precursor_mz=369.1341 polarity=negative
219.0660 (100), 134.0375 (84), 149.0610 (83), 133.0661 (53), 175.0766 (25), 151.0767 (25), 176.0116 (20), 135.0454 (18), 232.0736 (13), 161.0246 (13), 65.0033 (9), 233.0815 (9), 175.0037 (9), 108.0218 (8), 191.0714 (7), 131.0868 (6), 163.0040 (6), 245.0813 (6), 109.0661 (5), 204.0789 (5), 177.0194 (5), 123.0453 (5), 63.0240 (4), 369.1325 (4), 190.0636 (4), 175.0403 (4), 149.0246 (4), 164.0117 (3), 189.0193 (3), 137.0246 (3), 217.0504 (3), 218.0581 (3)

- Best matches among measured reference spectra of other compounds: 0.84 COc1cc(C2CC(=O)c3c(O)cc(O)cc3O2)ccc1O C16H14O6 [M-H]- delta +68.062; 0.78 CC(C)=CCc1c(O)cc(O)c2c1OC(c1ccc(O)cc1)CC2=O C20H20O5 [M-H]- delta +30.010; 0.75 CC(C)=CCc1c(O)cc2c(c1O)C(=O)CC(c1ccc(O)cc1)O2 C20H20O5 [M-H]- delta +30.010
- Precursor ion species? [M-H]-
- Anyone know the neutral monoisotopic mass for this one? 370.1416
- Assigned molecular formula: C21H22O6
- Into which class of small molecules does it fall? Flavonoids / Flavans
- How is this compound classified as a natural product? Shikimates and Phenylpropanoids / Flavonoids
- Translate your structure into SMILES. COc1cc(C2CC(=O)c3c(cc(O)c(CC=C(C)C)c3O)O2)ccc1O
- Give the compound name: 5,7-dihydroxy-2-(4-hydroxy-3-methoxyphenyl)-6-(3-methylbut-2-enyl)-2,3-dihydrochromen-4-one
- Instrument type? Orbitrap ID-X
- CE: NCE 45%
